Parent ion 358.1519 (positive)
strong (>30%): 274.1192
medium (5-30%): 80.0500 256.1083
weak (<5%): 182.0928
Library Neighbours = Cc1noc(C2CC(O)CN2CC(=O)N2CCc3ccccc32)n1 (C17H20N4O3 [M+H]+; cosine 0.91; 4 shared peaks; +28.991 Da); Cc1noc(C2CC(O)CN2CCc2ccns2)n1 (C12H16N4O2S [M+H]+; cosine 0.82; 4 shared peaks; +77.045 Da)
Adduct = [M+H]+
Candidate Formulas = C11H25Cl2N7O2 (-0.2 ppm), C17H19N5O4 (+2.6 ppm), C10H24FN7O2S2 (+8.2 ppm); 63 CHNOPSFCl formulas within 10 ppm
Formula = C17H19N5O4
Precursor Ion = C17H20N5O4+
Smiles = Cc1noc(C2CC(O)CN2CC(=O)N2CC(=O)Nc3ccccc32)n1
Instrument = Bruker timsTOF Pro 2
Collision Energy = 20 eV
Ccs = 185.4
